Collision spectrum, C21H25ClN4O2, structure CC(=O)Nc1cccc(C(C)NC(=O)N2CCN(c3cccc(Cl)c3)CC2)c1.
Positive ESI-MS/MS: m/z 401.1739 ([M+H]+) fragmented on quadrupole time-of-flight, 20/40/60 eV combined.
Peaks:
Dominant [30-100%]: [197.085]
Intermediate [5-30%]: [119.074 / 120.081 / 154.042 / 162.092]
Minor [0-5%]: [118.065 / 195.069]
